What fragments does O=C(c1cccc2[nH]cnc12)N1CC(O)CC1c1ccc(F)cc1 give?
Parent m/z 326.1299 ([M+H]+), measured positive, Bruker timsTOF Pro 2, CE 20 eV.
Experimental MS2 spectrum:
strong (>30%): 308.1200 [C18H15FN3O+] 204.0773 [C10H10N3O2+] 145.0404
medium (5-30%): 291.1000 [C17H13N3O2+] 290.1094 [C18H13FN3+]
weak (<5%): 326.1303 [C18H17FN3O2+] 163.0510
